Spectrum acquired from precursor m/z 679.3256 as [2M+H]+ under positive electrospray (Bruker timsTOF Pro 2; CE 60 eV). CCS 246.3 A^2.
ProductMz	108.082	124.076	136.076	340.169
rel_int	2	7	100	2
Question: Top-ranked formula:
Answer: C19H21N3O3
Question: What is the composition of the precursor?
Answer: C38H43N6O6+
Question: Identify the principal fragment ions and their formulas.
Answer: 136.076 C8H10NO+; 124.076 C7H10NO+
Question: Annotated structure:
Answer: c1c(C)[nH]c(=O)c(CNC(=O)C2CC(=O)N(c3ccccc3)C2)c1C
